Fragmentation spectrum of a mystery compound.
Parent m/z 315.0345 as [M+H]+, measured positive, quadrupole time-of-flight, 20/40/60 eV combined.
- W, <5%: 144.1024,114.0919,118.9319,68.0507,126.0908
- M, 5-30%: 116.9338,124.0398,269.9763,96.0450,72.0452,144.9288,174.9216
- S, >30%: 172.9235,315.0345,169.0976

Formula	C12H15BrN2O3
Smiles	CN(C)C(=O)C1CCN(C(=O)c2cc(Br)co2)C1
